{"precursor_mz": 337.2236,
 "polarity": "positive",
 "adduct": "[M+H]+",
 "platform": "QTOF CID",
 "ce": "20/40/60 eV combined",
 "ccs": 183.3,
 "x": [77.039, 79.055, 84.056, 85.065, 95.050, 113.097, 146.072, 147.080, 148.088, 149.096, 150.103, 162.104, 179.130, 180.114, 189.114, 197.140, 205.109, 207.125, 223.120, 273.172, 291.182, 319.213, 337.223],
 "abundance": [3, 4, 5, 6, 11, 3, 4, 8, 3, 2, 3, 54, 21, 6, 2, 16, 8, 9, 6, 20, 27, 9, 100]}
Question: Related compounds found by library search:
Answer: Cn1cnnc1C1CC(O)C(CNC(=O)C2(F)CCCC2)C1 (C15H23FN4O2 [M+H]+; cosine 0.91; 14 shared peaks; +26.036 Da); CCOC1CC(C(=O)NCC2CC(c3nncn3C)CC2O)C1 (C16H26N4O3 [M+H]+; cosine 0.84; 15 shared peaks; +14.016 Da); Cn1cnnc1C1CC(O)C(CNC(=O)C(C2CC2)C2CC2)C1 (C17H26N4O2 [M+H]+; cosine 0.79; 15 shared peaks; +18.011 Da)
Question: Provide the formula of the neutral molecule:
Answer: C17H28N4O3
Question: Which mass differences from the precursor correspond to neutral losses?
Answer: C2H6O (ethanol) to 291.182
Question: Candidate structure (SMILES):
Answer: C1CCC(OCC)(C(=O)NCC2CC(c3nncn3C)CC2O)C1
